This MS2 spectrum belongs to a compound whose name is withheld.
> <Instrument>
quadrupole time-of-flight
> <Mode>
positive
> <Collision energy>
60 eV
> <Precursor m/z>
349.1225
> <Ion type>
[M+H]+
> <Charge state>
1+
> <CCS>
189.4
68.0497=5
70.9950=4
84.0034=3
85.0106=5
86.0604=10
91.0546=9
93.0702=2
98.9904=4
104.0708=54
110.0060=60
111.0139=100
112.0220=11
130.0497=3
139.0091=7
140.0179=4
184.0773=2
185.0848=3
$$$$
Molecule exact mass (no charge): 348.1144
Propose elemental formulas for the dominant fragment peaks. 139.0091 C6H5NOS+; 112.0220 C5H6NS+; 111.0139 C5H5NS+; 110.0060 C5H4NS+; 104.0708 C4H10NO2+; 91.0546 C7H7+; 86.0604 C4H8NO+; 68.0497 C4H6N+
Formula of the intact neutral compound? C17H20N2O4S
Total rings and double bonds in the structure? 9
Canonical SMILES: C(=O)(Cc1csc(COc2ccc(C)cc2)n1)N1CC(O)C(O)C1
